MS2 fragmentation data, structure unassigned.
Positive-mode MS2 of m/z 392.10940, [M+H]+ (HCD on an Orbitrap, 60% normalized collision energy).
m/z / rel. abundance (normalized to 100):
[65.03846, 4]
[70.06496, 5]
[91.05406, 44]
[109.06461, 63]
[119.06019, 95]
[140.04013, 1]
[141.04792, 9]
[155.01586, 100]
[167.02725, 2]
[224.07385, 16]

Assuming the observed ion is [M+H]+, M is 392.10940 - 1.0073 = 391.1021 Da.
72 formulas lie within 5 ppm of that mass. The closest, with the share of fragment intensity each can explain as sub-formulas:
C14H17F3N5O3P 0.0 ppm, 100%
C15H17ClF3N5O2 -0.4 ppm, 100%
C18H21N3O3S2 -0.8 ppm, 100%
Result: C18H21N3O3S2 (-0.8 ppm, RDBE 10). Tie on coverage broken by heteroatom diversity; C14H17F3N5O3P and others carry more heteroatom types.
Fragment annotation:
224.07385 C11H14NO2S+, loss of C7H8N2OS
155.01586 C7H7O2S+, loss of C11H15N3OS
141.04792 C6H9N2S+, loss of C12H13NO3S
91.05406 C7H7+, loss of C11H15N3O3S2
70.06496 C4H8N+, loss of C14H14N2O3S2; pyrrolinium (proline/pyrrolidine immonium)
Fragment-to-structure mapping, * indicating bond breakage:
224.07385 *C1CCCN1S(=O)(=O)c1ccc(C)cc1
155.01586 *S(=O)(=O)c1ccc(C)cc1
141.04792 *Nc1nc2c(s1)CCC2
91.05406 *c1ccc(C)cc1
The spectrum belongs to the C18H21N3O3S2 compound Cc1ccc(S(=O)(=O)N2CCCC2C(=O)Nc2nc3c(s2)CCC3)cc1.
